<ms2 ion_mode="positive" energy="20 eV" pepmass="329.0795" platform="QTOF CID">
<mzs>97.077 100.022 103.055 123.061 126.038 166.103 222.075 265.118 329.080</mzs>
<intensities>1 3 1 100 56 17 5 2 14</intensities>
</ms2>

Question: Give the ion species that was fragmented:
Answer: [M+H]+
Question: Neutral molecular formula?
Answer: C14H17FN2O2S2
Question: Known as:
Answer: 1-(2-fluoro-4-methylphenyl)-N-[1-(4-methyl-1,3-thiazol-2-yl)ethyl]methanesulfonamide
Question: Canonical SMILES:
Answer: Cc1ccc(CS(=O)(=O)NC(C)c2nc(C)cs2)c(F)c1
